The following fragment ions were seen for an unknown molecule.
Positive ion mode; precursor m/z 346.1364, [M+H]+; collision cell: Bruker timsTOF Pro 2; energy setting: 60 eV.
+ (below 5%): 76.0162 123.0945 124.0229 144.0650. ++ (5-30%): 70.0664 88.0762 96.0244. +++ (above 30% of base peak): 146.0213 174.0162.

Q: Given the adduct [M+H]+, what is the neutral mass? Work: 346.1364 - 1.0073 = 345.1291 Da.
66 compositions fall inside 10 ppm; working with C15H18F3N3O3 (-2.6 ppm; RDBE 7).
Main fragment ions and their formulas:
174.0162 C7H3F3NO+, loss of C8H16N2O2
146.0213 C6H3F3N+, loss of C9H16N2O3
88.0762 C4H10NO+, loss of C11H9F3N2O2
76.0162 C5H2N+, loss of C10H17F3N2O3
70.0664 C4H8N+, loss of C11H11F3N2O3
Structural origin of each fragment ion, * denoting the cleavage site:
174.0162 *C(=O)c1cccnc1C(F)(F)F
146.0213 *c1cccnc1C(F)(F)F
88.0762 *N1CCOCC1
76.0162 *c1cccnc1*
We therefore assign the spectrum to C1COCCN1C(=O)C(CC)NC(=O)c1cccnc1C(F)(F)F, a compound of formula C15H18F3N3O3.
